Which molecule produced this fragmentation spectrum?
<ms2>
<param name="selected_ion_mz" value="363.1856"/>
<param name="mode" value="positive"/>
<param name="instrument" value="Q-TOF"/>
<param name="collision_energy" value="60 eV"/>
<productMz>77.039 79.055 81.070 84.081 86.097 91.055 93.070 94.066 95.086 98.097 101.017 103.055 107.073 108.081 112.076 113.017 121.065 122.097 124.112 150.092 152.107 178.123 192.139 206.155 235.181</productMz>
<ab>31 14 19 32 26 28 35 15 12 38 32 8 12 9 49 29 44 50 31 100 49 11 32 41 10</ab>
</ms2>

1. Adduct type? [M+H]+
2. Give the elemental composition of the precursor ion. C18H27N4O2S+
3. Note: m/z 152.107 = C9H14NO+
4. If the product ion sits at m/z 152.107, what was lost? C9H13N3OS
5. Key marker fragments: 84.081 = tetrahydropyridinium (piperidine type)
6. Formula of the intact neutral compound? C18H26N4O2S
7. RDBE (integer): 8
8. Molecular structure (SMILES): C(=O)(CN1CCC2(CC1)CC2C(=O)N1CCCCC1)Nc1nccs1
